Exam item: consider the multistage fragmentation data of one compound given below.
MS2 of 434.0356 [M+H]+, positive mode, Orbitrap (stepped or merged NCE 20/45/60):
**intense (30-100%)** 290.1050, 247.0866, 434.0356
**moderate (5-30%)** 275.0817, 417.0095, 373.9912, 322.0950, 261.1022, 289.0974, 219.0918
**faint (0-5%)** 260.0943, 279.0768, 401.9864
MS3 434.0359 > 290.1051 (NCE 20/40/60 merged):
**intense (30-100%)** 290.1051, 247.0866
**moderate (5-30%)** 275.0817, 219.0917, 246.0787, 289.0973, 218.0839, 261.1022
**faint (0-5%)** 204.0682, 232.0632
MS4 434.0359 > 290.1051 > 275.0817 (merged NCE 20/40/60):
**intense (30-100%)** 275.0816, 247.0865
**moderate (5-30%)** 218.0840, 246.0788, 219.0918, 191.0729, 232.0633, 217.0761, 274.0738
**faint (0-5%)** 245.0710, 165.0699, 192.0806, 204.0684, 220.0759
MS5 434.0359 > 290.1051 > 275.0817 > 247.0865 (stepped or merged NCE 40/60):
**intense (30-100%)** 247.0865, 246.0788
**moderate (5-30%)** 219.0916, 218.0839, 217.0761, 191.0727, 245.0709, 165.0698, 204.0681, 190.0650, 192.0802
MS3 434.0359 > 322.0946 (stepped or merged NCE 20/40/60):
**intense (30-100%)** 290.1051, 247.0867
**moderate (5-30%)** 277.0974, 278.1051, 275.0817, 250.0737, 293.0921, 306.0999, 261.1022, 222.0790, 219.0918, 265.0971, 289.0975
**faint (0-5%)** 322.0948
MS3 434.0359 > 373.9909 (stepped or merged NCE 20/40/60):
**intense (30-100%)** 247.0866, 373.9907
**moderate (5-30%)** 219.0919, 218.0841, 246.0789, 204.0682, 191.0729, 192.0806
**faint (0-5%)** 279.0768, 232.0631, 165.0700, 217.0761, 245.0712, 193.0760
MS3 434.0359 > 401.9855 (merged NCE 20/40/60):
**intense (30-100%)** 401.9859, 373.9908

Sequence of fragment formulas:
C18H17IN3O2+ -(H3IN)-> C18H14N2O2+ -(CH3)-> C17H11N2O2+ -(CO)-> C16H11N2O+
C18H17IN3O2+ -(C2H6NO)-> C16H11IN2O+
C18H17IN3O2+ -(CH6N)-> C17H11IN2O2+
Q: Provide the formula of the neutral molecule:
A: C18H16IN3O2
Q: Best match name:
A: 6-iodo-4-(3-methoxyphenylamino)-8-methylquinoline-3-carboxamide
Q: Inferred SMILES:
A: c1(Nc2cccc(OC)c2)c(C(N)=O)cnc2c(C)cc(I)cc12
